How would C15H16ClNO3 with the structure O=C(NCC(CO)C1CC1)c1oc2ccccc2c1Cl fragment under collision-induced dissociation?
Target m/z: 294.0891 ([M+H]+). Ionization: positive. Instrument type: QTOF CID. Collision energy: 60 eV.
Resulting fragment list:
79.0547/2
81.0703/2
123.0002/100
178.9900/27
